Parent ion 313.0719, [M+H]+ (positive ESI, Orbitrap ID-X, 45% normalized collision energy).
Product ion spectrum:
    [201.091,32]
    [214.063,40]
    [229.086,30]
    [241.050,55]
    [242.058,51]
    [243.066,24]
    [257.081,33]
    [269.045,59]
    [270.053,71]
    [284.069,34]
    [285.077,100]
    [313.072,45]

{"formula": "C17H12O6", "smiles": "COc1cc2c(c3oc(=O)c4c(c13)CCC4=O)C1C=COC1O2", "name": "AFLATOXIN B1"}
